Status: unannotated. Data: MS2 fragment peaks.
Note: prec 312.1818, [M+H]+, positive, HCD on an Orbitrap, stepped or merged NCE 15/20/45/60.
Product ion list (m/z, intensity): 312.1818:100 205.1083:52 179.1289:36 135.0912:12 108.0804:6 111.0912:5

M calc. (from [M+H]+): 312.1818 - 1.0073 = 311.1745 Da
5 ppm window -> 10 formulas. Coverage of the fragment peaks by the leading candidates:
C17H21N5O -0.3 ppm, 100%
C14H22FN5O2 -4.0 ppm, 100%
C16H25NO5 +4.0 ppm, 52%
Fragment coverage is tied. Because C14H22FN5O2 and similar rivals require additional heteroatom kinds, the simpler C17H21N5O is chosen (-0.3 ppm; RDBE 10).
Main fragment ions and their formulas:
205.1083 C10H13N4O+, loss of C7H9N
179.1289 C9H15N4+, loss of C8H7NO
108.0804 C7H10N+, loss of C10H12N4O
Likely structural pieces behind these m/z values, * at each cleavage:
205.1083 *C(=O)Nc1cc(N2CCCCC2)ncn1
179.1289 *Nc1cc(N2CCCCC2)ncn1
108.0804 *Nc1cccc(C)c1
The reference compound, Cc1cccc(NC(=O)Nc2cc(N3CCCCC3)ncn2)c1, has the formula C17H21N5O.
